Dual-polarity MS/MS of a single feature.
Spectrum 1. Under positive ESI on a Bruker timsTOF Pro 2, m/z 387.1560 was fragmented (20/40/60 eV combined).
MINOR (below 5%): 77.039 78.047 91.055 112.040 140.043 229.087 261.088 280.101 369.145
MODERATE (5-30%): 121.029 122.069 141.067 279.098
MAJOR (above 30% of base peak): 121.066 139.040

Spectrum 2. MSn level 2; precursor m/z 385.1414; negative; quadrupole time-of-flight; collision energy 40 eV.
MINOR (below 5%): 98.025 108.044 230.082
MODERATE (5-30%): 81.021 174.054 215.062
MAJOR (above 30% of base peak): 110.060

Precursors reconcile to 386.1487 from 387.1560 as [M+H]+; 386.1487 from 385.1414 as [M-H]-.
Formula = C20H22N2O6
Fragments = from the [M-H]- precursor, 110.060 C6H8NO-, 108.044 C6H6NO-, 98.025 C4H4NO2-
Smiles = COc1ccc(CN2CC(C(=O)NCc3cc(C(=O)O)c(C)o3)CC2=O)cc1
